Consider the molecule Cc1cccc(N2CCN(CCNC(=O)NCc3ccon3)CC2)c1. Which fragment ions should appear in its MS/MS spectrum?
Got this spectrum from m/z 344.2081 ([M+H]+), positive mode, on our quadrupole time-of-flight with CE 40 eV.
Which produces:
82.029 2
84.081 9
99.056 14
113.072 10
118.066 4
119.073 2
134.097 17
146.097 15
168.078 100
174.116 9
177.139 6
203.155 24
220.183 5
244.145 3
246.161 24
